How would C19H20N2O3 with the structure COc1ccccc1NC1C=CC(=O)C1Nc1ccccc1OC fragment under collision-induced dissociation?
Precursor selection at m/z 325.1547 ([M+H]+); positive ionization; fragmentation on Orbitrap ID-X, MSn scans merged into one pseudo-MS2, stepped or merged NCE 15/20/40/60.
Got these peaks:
30-100%: m/z 174.091 [C11H12NO+],325.154 [C19H21N2O3+],307.144 [C19H19N2O2+],202.086 [C12H12NO2+],159.068 [C10H9NO+],130.065 [C9H8N+]
5-30%: m/z 134.060 [C8H8NO+],107.049 [C7H7O+],136.076 [C8H10NO+],121.052 [C7H7NO+],79.054 [C6H7+],186.055 [C11H8NO2+],170.060 [C11H8NO+],120.044 [C7H6NO+],147.067 [C9H9NO+],131.073 [C9H9N+]
